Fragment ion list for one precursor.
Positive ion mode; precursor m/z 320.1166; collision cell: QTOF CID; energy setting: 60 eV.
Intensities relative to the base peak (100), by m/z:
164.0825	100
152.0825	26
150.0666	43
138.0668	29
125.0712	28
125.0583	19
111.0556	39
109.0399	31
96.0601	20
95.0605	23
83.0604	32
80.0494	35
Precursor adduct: [M+H]+. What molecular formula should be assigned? C16H18ClN3O2. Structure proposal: Cn1ccnc(N2CCCC(Oc3ccccc3Cl)C2)c1=O.
